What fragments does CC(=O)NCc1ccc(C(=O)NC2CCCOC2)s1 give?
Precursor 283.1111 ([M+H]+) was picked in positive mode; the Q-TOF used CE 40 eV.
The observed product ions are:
112.0220 : 100 | 182.0273 : 43 | 78.0341 : 13 | 140.0164 : 11 | 97.0109 : 11 | 110.9904 : 9 | 154.0327 : 4 | 114.0170 : 4 | 125.0059 : 3 | 184.0244 : 2 | 111.0271 : 2
